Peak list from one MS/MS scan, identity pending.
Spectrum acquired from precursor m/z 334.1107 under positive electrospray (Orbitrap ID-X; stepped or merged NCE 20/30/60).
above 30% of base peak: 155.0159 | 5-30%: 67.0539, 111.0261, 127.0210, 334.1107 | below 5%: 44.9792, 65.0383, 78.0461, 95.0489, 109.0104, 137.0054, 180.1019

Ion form [M+H]+; neutral M computed as 334.1107 - 1.0073 = 333.1034.
5 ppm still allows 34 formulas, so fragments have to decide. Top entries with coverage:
C17H19NO4S -0.2 ppm, 100%
C10H19N7O2S2 -2.2 ppm, 100%
C12H20ClN5O2S +2.4 ppm, 100%
C11H20N5O3PS +2.9 ppm, 100%
Both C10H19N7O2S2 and C17H19NO4S rationalize the MS/MS pattern to the same extent, and the correct formula is C17H19NO4S (-0.2 ppm, RDBE 9).
Assigned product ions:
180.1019 C10H14NO2+, loss of C7H6O2S
155.0159 C7H7O2S+, loss of C10H13NO2
137.0054 C7H5OS+, loss of C10H15NO3
127.0210 C6H7OS+, loss of C11H13NO3
111.0261 C6H7S+, loss of C11H13NO4
95.0489 C6H7O+, loss of C11H13NO3S
67.0539 C5H7+, loss of C12H13NO4S
Fragmentation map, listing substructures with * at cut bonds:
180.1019 *N(C)CC1COc2ccccc2O1
155.0159 *Cc1cc(C(=O)O)sc1C
137.0054 *Cc1cc(C(*)=O)sc1C
127.0210 *C(=O)c1cc(*)c(C)s1
Hence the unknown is Cc1sc(C(=O)O)cc1CN(C)CC1COc2ccccc2O1, corresponding to C17H19NO4S.
